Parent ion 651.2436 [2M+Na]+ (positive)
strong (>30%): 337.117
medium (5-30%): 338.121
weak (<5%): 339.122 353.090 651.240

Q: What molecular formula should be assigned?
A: C17H18N2O4
Q: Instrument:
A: Bruker timsTOF Pro 2
Q: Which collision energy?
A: 20 eV
Q: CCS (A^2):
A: 250.1
